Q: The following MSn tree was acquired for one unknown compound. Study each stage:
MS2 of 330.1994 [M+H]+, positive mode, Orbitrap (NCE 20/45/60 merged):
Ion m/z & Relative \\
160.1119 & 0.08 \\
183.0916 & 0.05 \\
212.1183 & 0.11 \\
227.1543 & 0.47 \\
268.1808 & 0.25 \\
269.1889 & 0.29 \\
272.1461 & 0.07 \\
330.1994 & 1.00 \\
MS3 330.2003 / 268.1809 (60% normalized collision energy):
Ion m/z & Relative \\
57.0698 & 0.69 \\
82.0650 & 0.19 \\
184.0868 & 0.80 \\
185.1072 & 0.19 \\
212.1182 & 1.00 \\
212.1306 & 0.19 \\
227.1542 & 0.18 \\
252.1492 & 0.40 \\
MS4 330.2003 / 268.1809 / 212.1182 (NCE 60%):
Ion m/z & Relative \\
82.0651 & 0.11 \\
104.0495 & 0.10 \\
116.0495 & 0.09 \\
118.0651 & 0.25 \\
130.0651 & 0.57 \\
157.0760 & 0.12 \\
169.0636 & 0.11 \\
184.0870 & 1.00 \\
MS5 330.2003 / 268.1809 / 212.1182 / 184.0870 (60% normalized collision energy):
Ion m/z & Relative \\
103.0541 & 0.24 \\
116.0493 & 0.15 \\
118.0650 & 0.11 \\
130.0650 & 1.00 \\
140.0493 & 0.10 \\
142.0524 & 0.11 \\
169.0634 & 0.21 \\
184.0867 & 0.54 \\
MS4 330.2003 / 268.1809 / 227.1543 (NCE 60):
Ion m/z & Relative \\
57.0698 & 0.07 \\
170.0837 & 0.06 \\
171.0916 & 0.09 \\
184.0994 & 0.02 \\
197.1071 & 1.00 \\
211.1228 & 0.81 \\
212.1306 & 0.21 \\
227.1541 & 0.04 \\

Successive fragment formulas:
C19H28N3S+, minus C2H6S gives C17H22N3+, minus C4H8 gives C13H14N3+, minus C2H4 gives C11H10N3+
C19H28N3S+, minus C2H6S gives C17H22N3+, minus C2H3N gives C15H19N2+
What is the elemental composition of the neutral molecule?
C19H27N3S
Please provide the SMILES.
C1(SCC)=NC2(CCNCC2)N=C1c1ccc(C(C)(C)C)cc1
